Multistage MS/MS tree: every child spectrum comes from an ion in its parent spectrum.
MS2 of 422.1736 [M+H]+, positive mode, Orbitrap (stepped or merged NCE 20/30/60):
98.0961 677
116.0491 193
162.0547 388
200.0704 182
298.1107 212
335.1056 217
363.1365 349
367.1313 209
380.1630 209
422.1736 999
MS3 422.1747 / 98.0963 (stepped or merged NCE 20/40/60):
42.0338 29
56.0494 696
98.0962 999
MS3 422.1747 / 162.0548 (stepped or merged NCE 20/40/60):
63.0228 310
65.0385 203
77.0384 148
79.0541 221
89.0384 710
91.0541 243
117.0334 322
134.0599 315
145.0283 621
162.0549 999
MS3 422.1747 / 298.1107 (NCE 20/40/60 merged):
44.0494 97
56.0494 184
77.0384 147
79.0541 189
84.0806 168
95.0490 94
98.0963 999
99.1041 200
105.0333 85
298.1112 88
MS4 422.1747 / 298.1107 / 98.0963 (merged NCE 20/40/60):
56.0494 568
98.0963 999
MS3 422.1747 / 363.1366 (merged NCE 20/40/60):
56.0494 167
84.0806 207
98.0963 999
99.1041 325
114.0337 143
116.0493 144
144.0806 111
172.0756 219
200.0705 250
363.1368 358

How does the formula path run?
C20H28N3O5S+, minus C14H16N2O5S gives C6H12N+
C20H28N3O5S+, minus C2H5NO gives C18H23N2O4S+
Question: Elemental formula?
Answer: C20H27N3O5S
Question: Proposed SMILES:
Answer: CCc1noc(NC(C)=O)c1-c1ccc(OC)c(S(=O)(=O)N2CCC(C)CC2)c1
Question: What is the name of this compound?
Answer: N-(3-ETHYL-4-{4-METHOXY-3-[(4-METHYLPIPERIDIN-1-YL)SULFONYL]PHENYL}-1,2-OXAZOL-5-YL)ACETAMIDE
